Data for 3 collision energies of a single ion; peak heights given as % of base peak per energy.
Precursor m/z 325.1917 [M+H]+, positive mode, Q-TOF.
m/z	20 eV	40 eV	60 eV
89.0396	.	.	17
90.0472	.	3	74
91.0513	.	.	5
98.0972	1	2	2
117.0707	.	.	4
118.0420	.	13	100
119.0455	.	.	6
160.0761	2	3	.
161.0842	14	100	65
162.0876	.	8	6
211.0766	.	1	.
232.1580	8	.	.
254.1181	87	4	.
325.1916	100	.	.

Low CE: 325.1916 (C20H25N2O2+) most intense. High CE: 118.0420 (C8H6O+) most intense.
1. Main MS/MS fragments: 254.1181 C16H16NO2+, 161.0842 C10H11NO+, 118.0420 C8H6O+, 90.0472 C7H6+, 89.0396 C7H5+
2. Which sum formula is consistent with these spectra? C20H24N2O2
3. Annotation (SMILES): O=C(NCCN1CCCC1)c1ccc(COc2ccccc2)cc1
